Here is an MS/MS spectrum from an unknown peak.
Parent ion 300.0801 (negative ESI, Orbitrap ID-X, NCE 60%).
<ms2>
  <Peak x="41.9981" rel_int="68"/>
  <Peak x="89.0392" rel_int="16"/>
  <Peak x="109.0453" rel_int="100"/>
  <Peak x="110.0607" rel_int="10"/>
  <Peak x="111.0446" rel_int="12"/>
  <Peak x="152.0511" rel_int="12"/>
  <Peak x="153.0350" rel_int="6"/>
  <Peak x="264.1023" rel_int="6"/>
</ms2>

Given [M+Cl]-, one obtains M = 300.0801 - 34.9694 = 265.1107 Da.
Mass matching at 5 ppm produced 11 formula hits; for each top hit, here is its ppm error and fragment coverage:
C8H17FN5O2P +1.2 ppm, 85%
C17H15NO2 +1.6 ppm, 49%
C14H16FNO3 -2.7 ppm, 100%
C7H13F2N7O2 +3.1 ppm, 93%
Fragment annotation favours C14H16FNO3, with a -2.7 ppm error and RDBE of 7.
How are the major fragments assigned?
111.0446 C6H7O2-, loss of C8H9ClFNO
110.0607 C6H8NO-, loss of C8H8ClFO2
109.0453 C7H6F-, loss of C7H10ClNO3
89.0392 C7H5-, loss of C7H11ClFNO3
41.9981 CNO-, loss of C13H16ClFO2; cyanate
Portions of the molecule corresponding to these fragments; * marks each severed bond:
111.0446 *C1CCC(C(=O)O)C1
109.0453 *c1cc(F)ccc1C
89.0392 *c1ccc(C)c(*)c1
Output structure Cc1ccc(F)cc1C(=O)NC1CCC(C(=O)O)C1, formula C14H16FNO3.
